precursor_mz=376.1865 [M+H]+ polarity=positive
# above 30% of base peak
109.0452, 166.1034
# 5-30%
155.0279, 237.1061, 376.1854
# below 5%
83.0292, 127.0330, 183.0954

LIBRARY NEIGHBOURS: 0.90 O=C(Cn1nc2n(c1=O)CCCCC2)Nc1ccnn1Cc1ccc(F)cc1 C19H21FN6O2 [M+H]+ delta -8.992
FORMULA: C20H26FN3OS
SMILES: CC(C(=O)N(c1nccs1)C1CCCCC1)N(C)Cc1cccc(F)c1
INSTRUMENT: Bruker timsTOF Pro 2
COLLISION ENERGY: stepped 20/40/60 eV
CCS: 188.2
